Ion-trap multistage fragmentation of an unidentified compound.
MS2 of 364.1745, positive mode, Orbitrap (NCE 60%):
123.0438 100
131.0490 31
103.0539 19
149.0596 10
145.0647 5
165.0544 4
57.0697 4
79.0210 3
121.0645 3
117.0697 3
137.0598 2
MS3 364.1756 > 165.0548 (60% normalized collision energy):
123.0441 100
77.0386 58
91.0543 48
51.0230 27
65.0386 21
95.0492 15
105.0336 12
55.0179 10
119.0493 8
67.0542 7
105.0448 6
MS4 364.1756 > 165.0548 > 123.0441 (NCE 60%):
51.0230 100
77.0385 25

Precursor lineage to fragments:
C19H26NO6+ -(C10H17NO3)-> C9H9O3+ -(C2H2O)-> C7H7O2+
What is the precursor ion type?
[M+NH4]+
Elemental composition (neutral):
C19H22O6
Compound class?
Phenylpropanoids and polyketides > Diarylheptanoids > Linear diarylheptanoids
Assigned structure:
O=C(CCc1ccc(O)c(O)c1)CCC(O)Cc1ccc(O)c(O)c1
